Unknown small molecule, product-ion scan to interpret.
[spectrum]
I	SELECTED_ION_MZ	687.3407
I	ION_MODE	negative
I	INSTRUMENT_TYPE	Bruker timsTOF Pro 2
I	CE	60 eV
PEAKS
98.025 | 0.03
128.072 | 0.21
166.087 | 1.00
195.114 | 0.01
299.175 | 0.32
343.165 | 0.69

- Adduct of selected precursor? [2M-H]-
- Formula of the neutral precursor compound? C19H24N2O4
- Moieties: carboxylic acid; amide; lactam; benzene ring; piperidine
- Molecule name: 1-[5-oxo-1-(1-phenylethyl)pyrrolidine-3-carbonyl]piperidine-3-carboxylic acid
- Structure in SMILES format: CC(c1ccccc1)N1CC(C(=O)N2CCCC(C(=O)O)C2)CC1=O
